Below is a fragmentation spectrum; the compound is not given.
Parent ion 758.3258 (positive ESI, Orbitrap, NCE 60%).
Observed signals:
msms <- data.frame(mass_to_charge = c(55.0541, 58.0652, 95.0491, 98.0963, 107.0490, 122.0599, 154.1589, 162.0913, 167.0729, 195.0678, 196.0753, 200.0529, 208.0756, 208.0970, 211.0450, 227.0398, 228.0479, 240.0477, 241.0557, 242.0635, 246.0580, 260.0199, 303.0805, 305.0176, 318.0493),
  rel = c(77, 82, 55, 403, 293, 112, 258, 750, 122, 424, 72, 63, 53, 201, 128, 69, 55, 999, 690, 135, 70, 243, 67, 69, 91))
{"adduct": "[M+NH4]+", "formula": "C37H48N4O8S2", "smiles": "CCCCC1(CCCC)CN(c2ccccc2)c2cc(SC)c(OCC(=O)NC(C(=O)NC(CC)C(=O)O)c3ccc(O)cc3)cc2S(=O)(=O)N1", "name": "Odevixibat"}
